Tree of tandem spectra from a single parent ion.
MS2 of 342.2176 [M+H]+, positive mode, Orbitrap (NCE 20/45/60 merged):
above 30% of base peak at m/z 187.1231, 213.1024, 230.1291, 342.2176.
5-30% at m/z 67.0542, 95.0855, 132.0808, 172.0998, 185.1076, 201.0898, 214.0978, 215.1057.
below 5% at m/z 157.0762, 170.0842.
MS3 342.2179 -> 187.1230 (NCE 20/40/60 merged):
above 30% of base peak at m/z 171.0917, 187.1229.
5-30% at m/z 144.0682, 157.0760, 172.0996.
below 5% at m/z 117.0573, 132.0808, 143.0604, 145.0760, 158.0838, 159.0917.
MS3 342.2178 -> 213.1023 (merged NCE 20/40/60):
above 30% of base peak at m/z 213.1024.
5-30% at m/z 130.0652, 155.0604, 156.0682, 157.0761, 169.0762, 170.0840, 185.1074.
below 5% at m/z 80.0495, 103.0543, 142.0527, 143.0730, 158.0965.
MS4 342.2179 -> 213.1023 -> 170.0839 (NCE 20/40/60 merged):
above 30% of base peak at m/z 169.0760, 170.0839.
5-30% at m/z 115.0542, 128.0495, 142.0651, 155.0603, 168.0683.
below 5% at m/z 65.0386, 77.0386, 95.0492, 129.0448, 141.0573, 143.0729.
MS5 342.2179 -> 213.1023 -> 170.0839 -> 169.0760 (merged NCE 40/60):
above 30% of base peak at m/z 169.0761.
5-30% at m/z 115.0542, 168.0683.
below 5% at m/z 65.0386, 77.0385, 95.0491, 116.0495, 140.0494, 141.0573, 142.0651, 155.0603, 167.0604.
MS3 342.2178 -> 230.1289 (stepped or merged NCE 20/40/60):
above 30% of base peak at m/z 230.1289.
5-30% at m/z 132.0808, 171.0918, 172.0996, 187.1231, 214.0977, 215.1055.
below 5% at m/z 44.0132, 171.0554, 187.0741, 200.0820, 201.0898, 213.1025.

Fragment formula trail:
C20H28N3O2+ -(C8H13NO2)-> C12H15N2+
C20H28N3O2+ -(C7H15NO)-> C13H13N2O+ -(C2H3O)-> C11H10N2+ -(H)-> C11H9N2+
C20H28N3O2+ -(C7H12O)-> C13H16N3O+
1. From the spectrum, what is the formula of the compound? C20H27N3O2
2. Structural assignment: CCc1nc2ccc(C(=O)NC3CCC(CO)CC3)cc2nc1CC
